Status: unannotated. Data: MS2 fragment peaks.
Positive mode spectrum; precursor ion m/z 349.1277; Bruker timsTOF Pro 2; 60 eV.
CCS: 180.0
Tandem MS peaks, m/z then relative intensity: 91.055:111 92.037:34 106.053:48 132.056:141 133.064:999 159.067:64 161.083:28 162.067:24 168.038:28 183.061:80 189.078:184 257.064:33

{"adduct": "[M+H]+", "neutral_mass": "348.1198", "precursor_ion": "C17H16F3N4O+", "fragments": "189.078 C9H9N4O+, 133.064 C9H9O+, 91.055 C7H7+", "diagnostic_ions": "91.055 = benzyl/tropylium", "formula": "C17H15F3N4O", "rdbe": "11", "groups": "amide, benzene ring, pyridine, imidazole, trifluoromethyl", "smiles": "Cn1cnc2cc(C(=O)N(Cc3ccccc3)CC(F)(F)F)cnc21"}
